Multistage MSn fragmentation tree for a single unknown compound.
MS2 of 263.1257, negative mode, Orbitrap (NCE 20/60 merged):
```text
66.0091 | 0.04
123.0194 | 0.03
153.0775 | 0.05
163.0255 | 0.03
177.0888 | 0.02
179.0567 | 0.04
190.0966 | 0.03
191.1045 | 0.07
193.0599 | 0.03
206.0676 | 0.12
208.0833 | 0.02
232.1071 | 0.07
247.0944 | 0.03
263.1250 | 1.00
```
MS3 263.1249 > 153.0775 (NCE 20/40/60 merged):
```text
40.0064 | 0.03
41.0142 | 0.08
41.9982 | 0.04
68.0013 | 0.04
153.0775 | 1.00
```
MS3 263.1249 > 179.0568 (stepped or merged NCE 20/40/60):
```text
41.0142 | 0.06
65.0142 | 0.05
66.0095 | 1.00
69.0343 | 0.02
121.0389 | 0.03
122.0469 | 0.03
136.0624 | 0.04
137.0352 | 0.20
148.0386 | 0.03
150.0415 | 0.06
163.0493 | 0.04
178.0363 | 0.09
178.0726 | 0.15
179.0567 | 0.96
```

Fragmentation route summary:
C11H15N6O2- -(C5H6N2O)-> C6H9N4O-
C11H15N6O2- -(C4H8N2)-> C7H7N4O2-
Adduct: [M-H]-
Formula: C11H16N6O2
Smiles: COCc1cc(=O)n2[nH]c(N3CCNCC3)nc2n1
